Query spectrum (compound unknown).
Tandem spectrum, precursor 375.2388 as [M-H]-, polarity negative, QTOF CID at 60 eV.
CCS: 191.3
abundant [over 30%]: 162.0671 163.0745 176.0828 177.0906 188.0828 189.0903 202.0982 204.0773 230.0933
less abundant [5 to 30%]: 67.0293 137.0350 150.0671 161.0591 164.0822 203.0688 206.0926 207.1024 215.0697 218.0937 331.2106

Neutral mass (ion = [M-H]-): 375.2388 + 1.0073 = 376.2461 Da.
Taking C20H32N4O3 from the 24 candidates at 10 ppm (-3.6 ppm error, RDBE 7).
So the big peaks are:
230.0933 C12H12N3O2-, loss of C8H19NO
218.0937 C11H12N3O2-, loss of C9H19NO
204.0773 C10H10N3O2-, loss of C10H21NO
202.0982 C11H12N3O-, loss of C9H19NO2
188.0828 C10H10N3O-, loss of C10H21NO2
176.0828 C9H10N3O-, loss of C11H21NO2
164.0822 C8H10N3O-, loss of C12H21NO2
162.0671 C8H8N3O-, loss of C12H23NO2
150.0671 C7H8N3O-, loss of C13H23NO2
Pieces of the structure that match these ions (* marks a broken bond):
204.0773 *CCc1c(*)nc(N2CCOCC2)[nH]c1=O
Taken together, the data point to CCC1CCCN(C(=O)CCc2c(C)nc(N3CCOCC3)[nH]c2=O)CC1 (C20H32N4O3).
